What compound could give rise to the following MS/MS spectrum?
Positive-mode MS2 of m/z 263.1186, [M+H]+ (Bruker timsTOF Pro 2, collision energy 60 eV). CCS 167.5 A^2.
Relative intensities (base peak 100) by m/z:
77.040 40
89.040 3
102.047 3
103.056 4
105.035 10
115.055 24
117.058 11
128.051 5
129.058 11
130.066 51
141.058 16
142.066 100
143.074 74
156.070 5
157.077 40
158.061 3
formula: C17H14N2O
smiles: O=C(NCc1ccc2ncccc2c1)c1ccccc1
